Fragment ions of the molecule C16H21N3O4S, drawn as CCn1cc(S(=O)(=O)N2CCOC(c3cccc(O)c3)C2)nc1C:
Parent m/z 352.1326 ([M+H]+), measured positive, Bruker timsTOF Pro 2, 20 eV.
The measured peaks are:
115.033 3 C4H7N2S+
148.076 7 C9H10NO+
157.044 18 C6H9N2OS+
159.060 15
173.038 6
179.095 63 C10H13NO2+
215.119 9
216.081 19
281.096 52
288.172 2
352.133 100 C16H22N3O4S+
CCS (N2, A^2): 175.7
